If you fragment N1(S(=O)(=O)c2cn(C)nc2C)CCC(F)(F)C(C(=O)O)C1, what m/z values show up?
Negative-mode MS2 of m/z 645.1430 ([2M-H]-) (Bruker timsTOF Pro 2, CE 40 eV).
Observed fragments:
BIG PEAKS (> 30 %) | 238.0654 [C10H12N3O2S-]; 258.0721 [C10H13FN3O2S-]; 278.0780 [C10H14F2N3O2S-]
SMALL PEAKS (≤ 5 %) | 159.0228
CCS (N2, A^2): 235.5
